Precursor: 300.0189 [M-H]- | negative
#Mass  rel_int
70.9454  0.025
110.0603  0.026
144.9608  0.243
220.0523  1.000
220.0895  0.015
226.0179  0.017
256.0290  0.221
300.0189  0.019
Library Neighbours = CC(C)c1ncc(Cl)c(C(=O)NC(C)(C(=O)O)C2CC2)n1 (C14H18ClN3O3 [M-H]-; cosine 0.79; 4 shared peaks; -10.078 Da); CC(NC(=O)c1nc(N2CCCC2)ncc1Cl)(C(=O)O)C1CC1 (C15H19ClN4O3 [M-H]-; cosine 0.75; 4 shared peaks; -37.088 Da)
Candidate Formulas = C7H7F4N5O2S (+1.7 ppm), C12H7N5O3S (-2.6 ppm), C13H13Cl2NO3 (-3.6 ppm); 27 CHNOPSFCl formulas within 5 ppm
Formula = C13H13Cl2NO3
Groups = carboxylic acid; amide; benzene ring; piperidine; aryl chloride
Smiles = O=C(O)c1cc(Cl)c(Cl)cc1C(=O)N1CCCCC1
Instrument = Orbitrap ID-X
Collision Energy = NCE 30%
